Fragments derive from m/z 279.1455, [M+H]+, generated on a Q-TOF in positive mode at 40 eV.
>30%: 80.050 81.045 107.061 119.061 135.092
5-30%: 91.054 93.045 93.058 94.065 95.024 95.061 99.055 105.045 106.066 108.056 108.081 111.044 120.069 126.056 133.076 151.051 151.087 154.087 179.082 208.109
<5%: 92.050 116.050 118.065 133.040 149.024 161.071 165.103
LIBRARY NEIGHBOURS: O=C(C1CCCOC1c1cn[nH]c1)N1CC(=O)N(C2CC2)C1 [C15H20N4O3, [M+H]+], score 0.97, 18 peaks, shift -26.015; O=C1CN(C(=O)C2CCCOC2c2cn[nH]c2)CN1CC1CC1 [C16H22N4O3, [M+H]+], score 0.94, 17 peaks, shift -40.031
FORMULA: C13H18N4O3
FRAGMENTS: 135.092 C8H11N2+, 107.061 C6H7N2+, 81.045 C4H5N2+
NAME: 3-methyl-1-[(2R,3R)-2-(1H-pyrazol-4-yl)oxane-3-carbonyl]imidazolidin-4-one
SMILES: [nH]1cc(C2OCCCC2C(=O)N2CC(=O)N(C)C2)cn1
